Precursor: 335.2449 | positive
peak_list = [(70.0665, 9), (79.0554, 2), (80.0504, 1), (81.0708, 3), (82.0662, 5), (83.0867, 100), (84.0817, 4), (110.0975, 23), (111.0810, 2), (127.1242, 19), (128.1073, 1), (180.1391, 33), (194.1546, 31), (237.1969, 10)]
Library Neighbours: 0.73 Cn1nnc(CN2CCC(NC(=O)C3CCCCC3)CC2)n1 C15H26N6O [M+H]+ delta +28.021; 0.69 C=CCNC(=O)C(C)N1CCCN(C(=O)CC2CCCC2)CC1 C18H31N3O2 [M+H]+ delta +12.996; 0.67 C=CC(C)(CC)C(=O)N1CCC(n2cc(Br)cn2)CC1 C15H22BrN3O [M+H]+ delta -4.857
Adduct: [M+H]+
Formula: C18H30N4O2
Fragments: 194.1546 C12H20NO+, 180.1391 C11H18NO+, 127.1242 C7H15N2+, 110.0975 C7H12N+, 83.0867 C6H11+
Diagnostic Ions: 84.0817 = tetrahydropyridinium (piperidine type)
Smiles: C1CCCC(C(=O)NC2CCN(C(C)c3nnc(CC)o3)CC2)C1
Instrument: Bruker timsTOF Pro 2
Collision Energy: 60 eV
Ccs: 188.5
